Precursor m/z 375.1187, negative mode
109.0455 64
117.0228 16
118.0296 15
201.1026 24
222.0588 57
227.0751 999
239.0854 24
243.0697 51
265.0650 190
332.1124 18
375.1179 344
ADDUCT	[M-H]-
FORMULA	C19H21FN2O3S
FRAGMENTS	265.0650 C12H13N2O3S-; 222.0588 C11H12NO2S-; 109.0455 C7H6F-
SMILES	Cc1ccc(F)cc1C(=O)Nc1ccc(S(=O)(=O)NC2CCCC2)cc1
NAME	N-[4-(cyclopentylsulfamoyl)phenyl]-5-fluoro-2-methylbenzamide
INSTRUMENT	Bruker timsTOF Pro 2
COLLISION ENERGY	40 eV
CCS	193.5
